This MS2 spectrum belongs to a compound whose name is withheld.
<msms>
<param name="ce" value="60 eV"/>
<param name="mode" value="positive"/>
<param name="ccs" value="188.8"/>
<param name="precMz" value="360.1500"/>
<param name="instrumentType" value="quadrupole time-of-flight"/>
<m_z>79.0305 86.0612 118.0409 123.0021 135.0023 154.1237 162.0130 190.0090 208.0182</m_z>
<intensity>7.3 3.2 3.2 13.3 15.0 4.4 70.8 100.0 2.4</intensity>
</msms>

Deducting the [M+H]+ adduct from the precursor gives 360.1500 - 1.0073 = 359.1427 Da.
Even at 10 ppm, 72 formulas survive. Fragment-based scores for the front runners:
C14H22FN5O3S 0.0 ppm, 100%
C17H21N5O2S +3.1 ppm, 100%
C13H21N5O7 -3.8 ppm, 100%
Candidates C17H21N5O2S and C13H21N5O7 share identical fragment coverage; final call C17H21N5O2S (+3.1 ppm, RDBE 10).
MS2 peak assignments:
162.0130 C7H4N3S+, loss of C10H18N2O2
154.1237 C9H16NO+, loss of C8H6N4OS
135.0023 C6H3N2S+, loss of C11H19N3O2
123.0021 C5H3N2S+, loss of C12H19N3O2
86.0612 C4H8NO+, loss of C13H14N4OS
79.0305 C4H3N2+, loss of C13H19N3O2S
Structural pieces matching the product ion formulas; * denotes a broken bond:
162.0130 *c1csc(-c2cnccn2)n1
154.1237 *CCC(C(*)C)N1CCOCC1
86.0612 *N1CCOCC1
79.0305 *c1cnccn1
Record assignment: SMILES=CC1C(N2CCOCC2)CCN1C(=O)c1csc(-c2cnccn2)n1; formula=C17H21N5O2S
